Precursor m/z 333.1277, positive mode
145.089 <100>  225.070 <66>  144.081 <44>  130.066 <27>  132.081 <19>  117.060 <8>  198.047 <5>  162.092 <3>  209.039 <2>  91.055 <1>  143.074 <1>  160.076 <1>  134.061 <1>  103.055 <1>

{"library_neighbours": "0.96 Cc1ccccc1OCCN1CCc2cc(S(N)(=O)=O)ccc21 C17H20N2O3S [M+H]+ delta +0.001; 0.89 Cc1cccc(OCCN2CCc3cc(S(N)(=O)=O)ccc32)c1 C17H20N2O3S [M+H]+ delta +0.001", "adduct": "[M+H]+", "formula": "C17H20N2O3S", "precursor_ion": "C17H21N2O3S+", "fragments": "225.070 C10H13N2O2S+, 145.089 C10H11N+, 144.081 C10H10N+, 132.081 C9H10N+, 130.066 C9H8N+", "groups": "aniline nitrogen; sulfonamide; benzene ring", "smiles": "Cc1ccc(OCCN2CCc3cc(S(N)(=O)=O)ccc32)cc1", "instrument": "Bruker timsTOF Pro 2", "collision_energy": "40 eV", "ccs": "186.0"}
